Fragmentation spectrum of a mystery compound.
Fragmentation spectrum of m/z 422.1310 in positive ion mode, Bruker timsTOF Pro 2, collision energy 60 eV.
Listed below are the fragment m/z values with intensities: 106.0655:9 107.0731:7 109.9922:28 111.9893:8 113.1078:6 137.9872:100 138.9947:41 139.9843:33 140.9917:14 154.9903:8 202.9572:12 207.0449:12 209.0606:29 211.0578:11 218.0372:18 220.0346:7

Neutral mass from [M+H]+: 422.1310 - 1.0073 = 421.1237 Da.
Formula: C20H24ClN3O3S, +2.5 ppm, RDBE 10 (one of 199 candidates at 10 ppm).
Sub-formulas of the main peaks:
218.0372 C12H9ClNO+, loss of C8H16N2O2S
202.9572 C7H4ClO3S+, loss of C13H21N3
138.9947 C7H4ClO+, loss of C13H21N3O2S
113.1078 C6H13N2+, loss of C14H12ClNO3S
107.0731 C7H9N+, loss of C13H16ClN2O3S
106.0655 C7H8N+, loss of C13H17ClN2O3S
Answer: C20H24ClN3O3S, CCN1CCN(C(=O)c2cc(S(=O)(=O)N(C)c3ccccc3)ccc2Cl)CC1
